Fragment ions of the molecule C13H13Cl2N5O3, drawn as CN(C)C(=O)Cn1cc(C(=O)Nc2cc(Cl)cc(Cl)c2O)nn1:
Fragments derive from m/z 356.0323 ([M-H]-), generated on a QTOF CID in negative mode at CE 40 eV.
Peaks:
```text
65.998 [0.04]
165.971 [0.02]
174.960 [0.62]
175.967 [0.36]
183.973 [0.04]
185.952 [0.35]
199.967 [1.00]
201.947 [0.63]
226.978 [0.02]
241.965 [0.36]
254.974 [0.02]
```
CCS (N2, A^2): 185.3
